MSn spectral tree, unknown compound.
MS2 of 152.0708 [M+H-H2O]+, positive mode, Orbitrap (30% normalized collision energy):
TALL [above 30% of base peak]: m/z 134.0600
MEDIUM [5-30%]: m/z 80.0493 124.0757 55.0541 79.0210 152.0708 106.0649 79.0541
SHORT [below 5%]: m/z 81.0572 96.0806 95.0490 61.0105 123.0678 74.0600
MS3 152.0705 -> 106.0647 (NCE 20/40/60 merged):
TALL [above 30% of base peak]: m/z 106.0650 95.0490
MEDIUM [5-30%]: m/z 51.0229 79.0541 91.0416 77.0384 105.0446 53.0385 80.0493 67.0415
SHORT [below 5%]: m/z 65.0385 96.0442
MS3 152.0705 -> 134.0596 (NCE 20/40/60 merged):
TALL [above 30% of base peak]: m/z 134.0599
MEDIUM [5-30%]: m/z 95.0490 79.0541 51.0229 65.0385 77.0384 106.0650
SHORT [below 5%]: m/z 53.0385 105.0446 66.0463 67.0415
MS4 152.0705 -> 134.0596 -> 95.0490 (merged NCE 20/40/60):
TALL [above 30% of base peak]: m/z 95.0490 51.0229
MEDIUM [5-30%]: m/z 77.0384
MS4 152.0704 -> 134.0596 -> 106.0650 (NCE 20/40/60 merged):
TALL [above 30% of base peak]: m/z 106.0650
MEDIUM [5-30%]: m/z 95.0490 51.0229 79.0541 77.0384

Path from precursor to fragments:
C8H10NO2+ -(CH2O2)-> C7H8N+
C8H10NO2+ -(H2O)-> C8H8NO+ -(C2HN)-> C6H7O+
C8H10NO2+ -(H2O)-> C8H8NO+ -(CO)-> C7H8N+
FORMULA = C8H11NO3
CLASS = Pyridoxines
NP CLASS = Alkaloids; Nicotinic acid alkaloids
NAME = pyridoxine
SMILES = Cc1ncc(CO)c(CO)c1O
REPORTED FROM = Homo sapiens, Escherichia coli
